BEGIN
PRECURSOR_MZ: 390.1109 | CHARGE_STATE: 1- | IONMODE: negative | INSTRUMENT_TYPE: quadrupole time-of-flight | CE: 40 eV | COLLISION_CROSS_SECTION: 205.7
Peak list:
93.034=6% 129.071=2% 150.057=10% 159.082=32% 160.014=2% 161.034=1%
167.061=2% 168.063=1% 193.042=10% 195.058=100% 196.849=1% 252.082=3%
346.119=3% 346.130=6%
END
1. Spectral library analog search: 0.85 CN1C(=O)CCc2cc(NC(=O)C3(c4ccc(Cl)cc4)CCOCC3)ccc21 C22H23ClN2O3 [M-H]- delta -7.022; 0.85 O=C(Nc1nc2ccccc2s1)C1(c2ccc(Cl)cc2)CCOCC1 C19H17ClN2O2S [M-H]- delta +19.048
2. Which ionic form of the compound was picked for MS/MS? [M-H]-
3. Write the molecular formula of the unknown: C20H22ClNO5
4. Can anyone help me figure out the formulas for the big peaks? 346.119 C19H21ClNO3-, 195.058 C11H12ClO-, 193.042 C11H10ClO-, 159.082 C11H11O-, 150.057 C8H8NO2-, 93.034 C6H5O-
5. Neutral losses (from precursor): CO2 (carbon dioxide) to 346.119
6. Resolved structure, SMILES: c1(C(=O)O)cc(CN(C)C(=O)C2(c3ccc(Cl)cc3)CCOCC2)oc1C
